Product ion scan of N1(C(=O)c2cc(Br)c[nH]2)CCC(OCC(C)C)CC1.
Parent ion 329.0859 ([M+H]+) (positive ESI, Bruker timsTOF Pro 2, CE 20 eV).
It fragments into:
158.155:999 <C9H20NO+>;
84.081:779 <C5H10N+>;
255.013:611 <C10H12BrN2O+>;
329.084:167;
110.061:161 <C6H8NO+>
Ion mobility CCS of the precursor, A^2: 173.3
